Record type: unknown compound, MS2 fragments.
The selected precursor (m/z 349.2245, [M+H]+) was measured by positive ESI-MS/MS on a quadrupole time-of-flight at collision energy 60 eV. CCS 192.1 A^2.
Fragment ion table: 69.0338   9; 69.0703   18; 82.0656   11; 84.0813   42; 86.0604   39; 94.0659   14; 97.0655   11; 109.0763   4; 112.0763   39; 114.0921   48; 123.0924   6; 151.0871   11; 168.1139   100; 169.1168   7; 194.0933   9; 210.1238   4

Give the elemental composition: C18H28N4O3
Which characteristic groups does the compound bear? amide, piperidine
Translate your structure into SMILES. Cc1noc(C2CCN(C(=O)CC(C)NC(=O)C3CCCC3)CC2)n1
